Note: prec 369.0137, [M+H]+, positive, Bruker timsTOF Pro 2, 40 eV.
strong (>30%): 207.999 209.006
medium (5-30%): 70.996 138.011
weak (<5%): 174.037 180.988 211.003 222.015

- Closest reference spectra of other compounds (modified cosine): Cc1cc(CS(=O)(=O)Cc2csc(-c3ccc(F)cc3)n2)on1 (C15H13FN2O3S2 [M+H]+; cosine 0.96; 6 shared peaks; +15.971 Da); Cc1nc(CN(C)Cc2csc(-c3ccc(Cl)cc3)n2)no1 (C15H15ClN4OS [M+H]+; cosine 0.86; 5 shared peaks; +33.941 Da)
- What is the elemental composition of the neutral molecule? C15H13ClN2O3S2
- Give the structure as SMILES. Cc1cc(CS(=O)(=O)Cc2csc(-c3ccccc3Cl)n2)on1
